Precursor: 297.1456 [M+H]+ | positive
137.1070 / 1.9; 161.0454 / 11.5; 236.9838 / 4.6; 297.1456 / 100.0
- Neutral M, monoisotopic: 296.1386
- Formula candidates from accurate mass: C15H16N6O (-0.8 ppm), C13H25ClO5 (-2.5 ppm), C13H26FO2PS (+2.7 ppm); 16 CHNOPSFCl formulas within 5 ppm
- Which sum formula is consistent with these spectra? C15H16N6O
- Which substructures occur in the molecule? amide, pyridine, pyrazole
- Compound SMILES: Cn1nc2c(c1C(=O)Nc1ccc3ncnn3c1)CCCC2
- Instrument: Orbitrap ID-X
- Which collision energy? 20% (normalized)
